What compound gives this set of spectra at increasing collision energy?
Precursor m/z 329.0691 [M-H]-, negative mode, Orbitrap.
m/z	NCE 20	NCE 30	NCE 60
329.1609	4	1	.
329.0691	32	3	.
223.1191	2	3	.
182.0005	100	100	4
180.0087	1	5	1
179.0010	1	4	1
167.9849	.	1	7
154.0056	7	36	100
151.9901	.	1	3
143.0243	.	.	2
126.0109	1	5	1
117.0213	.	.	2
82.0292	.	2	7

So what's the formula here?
C17H15ClN2O3
Structure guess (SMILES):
CC(NC(=O)Cn1c(=O)oc2ccc(Cl)cc21)c1ccccc1
